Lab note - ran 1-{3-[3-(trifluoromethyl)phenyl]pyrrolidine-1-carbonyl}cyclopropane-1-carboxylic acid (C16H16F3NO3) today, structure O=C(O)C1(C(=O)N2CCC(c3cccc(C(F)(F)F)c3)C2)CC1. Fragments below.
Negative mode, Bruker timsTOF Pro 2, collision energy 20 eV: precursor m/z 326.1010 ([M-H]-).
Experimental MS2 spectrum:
(326.1018, 19); (282.1125, 13); (185.0582, 63); (110.0615, 100); (84.0463, 18); (83.0506, 3)
CCS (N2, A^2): 175.5
